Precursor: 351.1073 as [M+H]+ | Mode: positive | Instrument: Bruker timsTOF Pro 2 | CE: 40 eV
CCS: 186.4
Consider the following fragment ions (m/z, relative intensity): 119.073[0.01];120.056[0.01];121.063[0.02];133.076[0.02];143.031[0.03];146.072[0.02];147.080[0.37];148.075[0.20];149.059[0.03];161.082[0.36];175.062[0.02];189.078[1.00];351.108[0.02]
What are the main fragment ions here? 189.078 C9H9N4O+; 161.082 C8H9N4+; 143.031 C7H5F2O+
State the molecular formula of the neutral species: C16H13F3N4O2
Index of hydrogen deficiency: 11
Enter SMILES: Cc1n[nH]c2ncc(NC(=O)COc3ccc(C(F)(F)F)cc3)cc12
